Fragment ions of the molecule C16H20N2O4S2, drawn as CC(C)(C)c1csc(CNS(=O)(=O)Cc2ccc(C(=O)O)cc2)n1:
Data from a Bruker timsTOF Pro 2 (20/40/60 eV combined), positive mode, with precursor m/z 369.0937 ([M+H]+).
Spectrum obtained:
77.0391 118 C6H5+
79.0547 45 C6H7+
93.0702 31 C7H9+
99.0267 73
107.0495 799 C7H7O+
113.0424 107 C6H9S+
127.0583 23
135.0444 999 C8H7O2+
139.0454 26 C7H9NS+
142.0689 114 C7H12NS+
154.0689 617 C8H12NS+
169.0797 29 C8H13N2S+
232.0428 23
305.1320 37
369.0944 895 C16H21N2O4S2+
